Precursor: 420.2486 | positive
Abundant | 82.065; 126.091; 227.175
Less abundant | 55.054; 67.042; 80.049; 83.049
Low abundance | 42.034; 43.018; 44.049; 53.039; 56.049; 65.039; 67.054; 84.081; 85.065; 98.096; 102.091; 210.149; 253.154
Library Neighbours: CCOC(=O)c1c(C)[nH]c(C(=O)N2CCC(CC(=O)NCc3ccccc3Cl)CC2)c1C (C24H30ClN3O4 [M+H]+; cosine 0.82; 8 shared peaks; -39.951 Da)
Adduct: [M+H]+
Formula: C22H33N3O5
Diagnostic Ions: 84.081 = tetrahydropyridinium (piperidine type)
Smiles: CCOC(=O)c1c(C)[nH]c(C(=O)N2CCC(CC(=O)NCC3CCCO3)CC2)c1C
Instrument: Orbitrap ID-X, MSn scans merged into one pseudo-MS2
Collision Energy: merged NCE 20/30/40/60
